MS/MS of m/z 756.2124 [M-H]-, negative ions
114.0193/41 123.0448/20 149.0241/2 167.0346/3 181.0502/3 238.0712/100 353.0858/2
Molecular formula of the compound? C36H39NO17. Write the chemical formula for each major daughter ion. 238.0712 C11H12NO5-, 181.0502 C9H9O4-, 167.0346 C8H7O4-, 123.0448 C7H7O2-, 114.0193 C4H4NO3-. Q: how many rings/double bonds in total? 18. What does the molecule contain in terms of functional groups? carboxylic acid; ester; amide; phenol; alcohol; methoxy; glycoside. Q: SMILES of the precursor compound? COc1cc(C)c(C(=O)Oc2cc(C)c(C(=O)Oc3cc(C)c(C(=O)NC(C)C(=O)O)c(O)c3)c(OC3OC(CO)C(O)C(O)C3OC(C)=O)c2)c(O)c1. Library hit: Amidepsine I. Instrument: Orbitrap ID-X. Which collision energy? 30% (normalized).
